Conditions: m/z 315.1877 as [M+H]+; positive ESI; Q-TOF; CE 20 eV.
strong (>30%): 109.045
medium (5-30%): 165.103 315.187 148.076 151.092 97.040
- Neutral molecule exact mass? 314.1794
- Molecular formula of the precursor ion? C19H24FN2O+
- Which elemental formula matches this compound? C19H23FN2O
- SMILES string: C1CCC2(C1)CC2(C#N)C(=O)NC(CC)Cc1ccc(F)cc1
